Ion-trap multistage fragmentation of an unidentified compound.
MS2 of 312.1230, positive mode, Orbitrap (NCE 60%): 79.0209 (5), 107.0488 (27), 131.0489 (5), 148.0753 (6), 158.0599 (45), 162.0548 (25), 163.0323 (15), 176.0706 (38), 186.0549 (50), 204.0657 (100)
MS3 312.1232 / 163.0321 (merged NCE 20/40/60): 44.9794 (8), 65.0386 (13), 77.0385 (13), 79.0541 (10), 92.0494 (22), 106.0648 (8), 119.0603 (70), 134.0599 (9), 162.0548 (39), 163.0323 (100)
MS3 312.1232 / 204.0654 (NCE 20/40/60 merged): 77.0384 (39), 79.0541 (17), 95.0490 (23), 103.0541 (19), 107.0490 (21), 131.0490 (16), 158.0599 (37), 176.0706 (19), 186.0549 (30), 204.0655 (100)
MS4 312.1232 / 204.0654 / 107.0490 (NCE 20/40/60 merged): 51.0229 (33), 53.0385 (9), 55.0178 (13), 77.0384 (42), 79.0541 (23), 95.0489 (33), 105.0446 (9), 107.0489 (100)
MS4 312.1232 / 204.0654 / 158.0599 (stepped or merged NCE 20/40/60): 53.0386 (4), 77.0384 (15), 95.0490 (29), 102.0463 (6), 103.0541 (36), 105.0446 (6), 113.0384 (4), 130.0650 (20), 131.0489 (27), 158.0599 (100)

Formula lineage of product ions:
C18H18NO4+, minus C7H8O gives C11H10NO3+, minus C4H3NO2 gives C7H7O+
C18H18NO4+, minus C7H8O gives C11H10NO3+, minus CH2O2 gives C10H8NO+
1. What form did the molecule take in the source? [M+H]+
2. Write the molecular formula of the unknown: C18H17NO4
3. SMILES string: CC(=O)Oc1ccc(N2C(=O)C3C4C=CC(C4)C3C2=O)c(C)c1
